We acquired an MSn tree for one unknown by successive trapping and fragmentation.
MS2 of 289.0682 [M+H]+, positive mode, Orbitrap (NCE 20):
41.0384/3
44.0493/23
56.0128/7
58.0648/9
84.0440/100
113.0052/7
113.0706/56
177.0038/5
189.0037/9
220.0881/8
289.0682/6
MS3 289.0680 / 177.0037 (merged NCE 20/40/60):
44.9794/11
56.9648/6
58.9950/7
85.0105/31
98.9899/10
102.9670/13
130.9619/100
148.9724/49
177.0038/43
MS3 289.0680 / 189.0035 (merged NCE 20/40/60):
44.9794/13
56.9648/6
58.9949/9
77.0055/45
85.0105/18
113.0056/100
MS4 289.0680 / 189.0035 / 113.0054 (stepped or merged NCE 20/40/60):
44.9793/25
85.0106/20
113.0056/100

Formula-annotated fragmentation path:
C11H17N2O3S2+, minus C5H8N2O gives C6H9O2S2+
C11H17N2O3S2+, minus C4H8N2O gives C7H9O2S2+
What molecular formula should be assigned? C11H16N2O3S2
Annotation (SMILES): CCS(=O)(=O)c1ccc(CNC(=O)N2CCC2)s1
What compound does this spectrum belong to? N-{[5-(ethanesulfonyl)thiophen-2-yl]methyl}azetidine-1-carboxamide
